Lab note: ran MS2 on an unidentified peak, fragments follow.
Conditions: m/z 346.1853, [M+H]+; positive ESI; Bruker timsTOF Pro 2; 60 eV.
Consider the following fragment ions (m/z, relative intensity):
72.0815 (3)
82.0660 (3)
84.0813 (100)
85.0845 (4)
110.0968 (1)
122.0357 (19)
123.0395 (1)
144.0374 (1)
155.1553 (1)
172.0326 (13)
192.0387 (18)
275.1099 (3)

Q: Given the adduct [M+H]+, what is the neutral mass? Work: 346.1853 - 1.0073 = 345.1780 Da.
Got 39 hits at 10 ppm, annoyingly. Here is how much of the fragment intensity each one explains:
C10H28N5O6P +0.9 ppm, 95%
C15H22F3N5O +1.1 ppm, 95%
C11H24N9O2P -3.0 ppm, 98%
C13H24FN7OS +9.6 ppm, 97%
Candidates C15H22F3N5O and C11H24N9O2P share identical fragment coverage; final call C15H22F3N5O (+1.1 ppm, RDBE 6).
Fragments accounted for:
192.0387 C6H5F3N3O+, loss of C9H18N2
172.0326 C6H4F2N3O+, loss of C9H19FN2
122.0357 C5H4N3O+, loss of C10H19F3N2
84.0813 C5H10N+, loss of C10H13F3N4O
72.0815 C4H10N+, loss of C11H13F3N4O
For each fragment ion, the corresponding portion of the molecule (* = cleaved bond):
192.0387 *C(=O)Nc1ccn(CC(F)(F)F)n1
122.0357 *Cn1ccc(NC(*)=O)n1
84.0813 *CN1CCCC1
72.0815 *N1CCCC1
Name: 2-[(pyrrolidin-1-yl)methyl]-N-[1-(2,2,2-trifluoroethyl)-1H-pyrazol-3-yl]pyrrolidine-1-carboxamide; Formula: C15H22F3N5O; SMILES: O=C(Nc1ccn(CC(F)(F)F)n1)N1CCCC1CN1CCCC1
